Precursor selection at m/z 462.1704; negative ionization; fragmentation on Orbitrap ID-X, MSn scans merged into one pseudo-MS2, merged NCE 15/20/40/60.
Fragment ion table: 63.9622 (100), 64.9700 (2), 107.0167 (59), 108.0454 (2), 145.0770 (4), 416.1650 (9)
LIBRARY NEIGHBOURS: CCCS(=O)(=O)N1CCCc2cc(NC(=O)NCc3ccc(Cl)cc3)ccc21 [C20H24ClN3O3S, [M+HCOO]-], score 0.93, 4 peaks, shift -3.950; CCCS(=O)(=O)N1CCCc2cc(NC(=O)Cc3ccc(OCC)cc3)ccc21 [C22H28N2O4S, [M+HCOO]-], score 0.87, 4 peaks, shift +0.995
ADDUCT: [M+HCOO]-
NEUTRAL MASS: 417.1722
FORMULA: C21H27N3O4S
NEUTRAL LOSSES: CH2O2 (formic acid from the adduct) to 416.1650
GROUPS: aniline nitrogen; sulfonamide; urea; benzene ring
SMILES: CCCS(=O)(=O)N1CCCc2cc(NC(=O)Nc3ccccc3OCC)ccc21
